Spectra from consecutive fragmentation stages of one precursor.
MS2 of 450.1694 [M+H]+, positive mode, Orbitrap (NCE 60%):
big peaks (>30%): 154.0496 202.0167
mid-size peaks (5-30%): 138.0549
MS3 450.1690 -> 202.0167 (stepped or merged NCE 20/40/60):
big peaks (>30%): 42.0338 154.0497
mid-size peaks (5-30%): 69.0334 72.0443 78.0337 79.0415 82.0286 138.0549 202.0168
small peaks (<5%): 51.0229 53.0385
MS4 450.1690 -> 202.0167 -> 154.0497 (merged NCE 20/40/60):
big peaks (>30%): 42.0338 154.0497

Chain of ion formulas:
C21H28N3O6S+ -(C14H20N2O2)-> C7H8NO4S+ -(OS)-> C7H8NO3+
- Formula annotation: C21H27N3O6S
- Structure, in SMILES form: c1(N(C)C(=O)C2CCCN2S(=O)(=O)c2cc(C(=O)OC)n(C)c2)ccc(OCC)cc1
- Proper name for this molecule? METHYL 4-({2-[(4-ETHOXYPHENYL)(METHYL)CARBAMOYL]PYRROLIDIN-1-YL}SULFONYL)-1-METHYL-1H-PYRROLE-2-CARBOXYLATE
